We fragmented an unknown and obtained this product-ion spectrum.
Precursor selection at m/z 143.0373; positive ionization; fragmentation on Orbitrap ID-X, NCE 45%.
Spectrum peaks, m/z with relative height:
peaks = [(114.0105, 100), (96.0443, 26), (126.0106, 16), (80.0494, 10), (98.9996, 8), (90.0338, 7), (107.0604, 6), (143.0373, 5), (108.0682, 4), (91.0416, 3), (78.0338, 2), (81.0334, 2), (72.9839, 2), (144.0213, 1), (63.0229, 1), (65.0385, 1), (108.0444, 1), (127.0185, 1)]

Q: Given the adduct [M+H]+, what is the neutral mass? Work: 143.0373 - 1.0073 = 142.0300 Da.
Just C6H7ClN2 matches inside 5 ppm; mass error +1.7 ppm, RDBE 4.
Taking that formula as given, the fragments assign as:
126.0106 C6H5ClN+, loss of ammonia (H3N)
114.0105 C5H5ClN+, loss of CH3N
108.0682 C6H8N2+, loss of a chlorine radical (Cl)
107.0604 C6H7N2+, loss of hydrogen chloride (ClH)
90.0338 C6H4N+, loss of ClH4N
80.0494 C5H6N+, loss of CH2ClN
Putative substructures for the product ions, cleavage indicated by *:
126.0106 *Cc1ccnc(Cl)c1
114.0105 *c1ccnc(Cl)c1
108.0682 *c1cc(CN)ccn1
107.0604 *c1cc(CN)ccn1
Name: (2-chloropyridin-4-yl)methanamine; Formula: C6H7ClN2; SMILES: NCc1ccnc(Cl)c1
